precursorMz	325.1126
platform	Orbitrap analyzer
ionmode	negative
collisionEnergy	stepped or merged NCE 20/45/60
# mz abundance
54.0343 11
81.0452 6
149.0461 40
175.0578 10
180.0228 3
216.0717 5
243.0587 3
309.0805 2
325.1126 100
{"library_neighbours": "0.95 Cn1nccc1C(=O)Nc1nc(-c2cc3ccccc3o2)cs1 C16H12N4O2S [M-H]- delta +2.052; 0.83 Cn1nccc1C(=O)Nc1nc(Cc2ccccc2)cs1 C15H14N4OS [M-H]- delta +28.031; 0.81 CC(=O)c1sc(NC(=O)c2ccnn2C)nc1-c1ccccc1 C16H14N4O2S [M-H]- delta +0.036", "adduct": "[M-H]-", "formula": "C17H18N4OS", "precursor_ion": "C17H17N4OS-", "fragments": "216.0717 C12H12N2S-; 81.0452 C4H5N2-", "groups": "amide; benzene ring; pyrazole; thiazole", "smiles": "CC(C)c1ccc(-c2csc(NC(=O)c3ccnn3C)n2)cc1"}
